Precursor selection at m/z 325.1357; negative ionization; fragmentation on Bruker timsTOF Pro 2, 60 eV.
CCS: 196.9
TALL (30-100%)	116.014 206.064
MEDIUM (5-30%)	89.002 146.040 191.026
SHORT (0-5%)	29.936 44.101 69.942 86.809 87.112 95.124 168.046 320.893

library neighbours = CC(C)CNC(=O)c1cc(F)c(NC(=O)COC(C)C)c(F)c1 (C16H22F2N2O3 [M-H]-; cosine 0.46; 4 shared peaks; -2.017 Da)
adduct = [M-H]-
candidate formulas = C11H23FN4O4S (+1.8 ppm), C16H20F2N2O3 (-3.7 ppm), C11H26N4O3S2 (-5.1 ppm), C14H22N4O3S (+5.3 ppm), C17H18F4N2 (+7.3 ppm); 42 CHNOPSFCl formulas within 10 ppm
formula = C16H20F2N2O3
fragments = 191.026 C9H4FN2O2-
groups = amide, benzene ring, aryl fluoride
smiles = CC(C)CNC(=O)c1cc(F)c(NC(=O)C2CCCO2)c(F)c1
